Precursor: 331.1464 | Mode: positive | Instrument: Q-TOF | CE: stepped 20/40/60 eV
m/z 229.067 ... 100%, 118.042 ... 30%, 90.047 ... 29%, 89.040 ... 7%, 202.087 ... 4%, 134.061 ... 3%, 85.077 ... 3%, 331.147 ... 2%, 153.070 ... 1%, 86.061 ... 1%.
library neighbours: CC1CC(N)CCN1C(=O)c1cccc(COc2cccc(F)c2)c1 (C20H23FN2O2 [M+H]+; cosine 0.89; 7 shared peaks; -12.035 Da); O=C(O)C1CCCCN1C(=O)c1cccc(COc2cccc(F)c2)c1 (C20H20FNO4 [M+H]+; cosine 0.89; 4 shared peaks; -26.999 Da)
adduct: [M+H]+
candidate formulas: C18H19FN2O3 (+3.5 ppm), C15H23ClF4O (+5.4 ppm), C12H20FN6O2P (+6.6 ppm), C11H24F2N4OS2 (+9.6 ppm); 59 CHNOPSFCl formulas within 10 ppm
formula: C18H19FN2O3
precursor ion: C18H20FN2O3+
fragments: 229.067 C14H10FO2+
smiles: c1cc(F)cc(OCc2cccc(C(=O)NCCCC(N)=O)c2)c1
name: 4-({3-[(3-fluorophenoxy)methyl]phenyl}formamido)butanamide
